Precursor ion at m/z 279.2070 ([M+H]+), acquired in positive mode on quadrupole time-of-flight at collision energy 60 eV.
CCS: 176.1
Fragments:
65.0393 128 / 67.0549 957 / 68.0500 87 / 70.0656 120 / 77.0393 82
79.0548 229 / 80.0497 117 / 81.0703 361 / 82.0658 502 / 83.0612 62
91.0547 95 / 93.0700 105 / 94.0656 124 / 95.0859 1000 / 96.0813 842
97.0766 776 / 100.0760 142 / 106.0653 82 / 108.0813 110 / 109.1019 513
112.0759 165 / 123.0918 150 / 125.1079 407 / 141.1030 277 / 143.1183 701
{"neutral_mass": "278.1994", "fragments": "96.0813 C6H10N+; 95.0859 C7H11+; 67.0549 C5H7+", "formula": "C16H26N2O2", "rdbe": "5", "smiles": "O=C(CC1CC2CCC1C2)N1CCN2CC(O)CC2C1"}
